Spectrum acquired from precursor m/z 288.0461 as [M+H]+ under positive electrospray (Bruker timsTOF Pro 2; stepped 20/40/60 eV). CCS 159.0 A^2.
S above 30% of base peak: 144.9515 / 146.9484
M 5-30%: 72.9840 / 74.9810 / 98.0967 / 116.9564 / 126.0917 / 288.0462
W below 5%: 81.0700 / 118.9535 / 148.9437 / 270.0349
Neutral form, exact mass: 287.0383
Which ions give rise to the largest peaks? 144.9515 C5H2ClOS+; 126.0917 C7H12NO+; 116.9564 C4H2ClS+; 98.0967 C6H12N+
m/z 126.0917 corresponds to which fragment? C7H12NO+
What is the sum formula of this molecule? C12H14ClNO3S
From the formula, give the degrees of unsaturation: 6
Functional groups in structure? carboxylic acid; amide; piperidine; thiophene; aryl chloride
SMILES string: CC1CCC(C(=O)O)CN1C(=O)c1ccc(Cl)s1
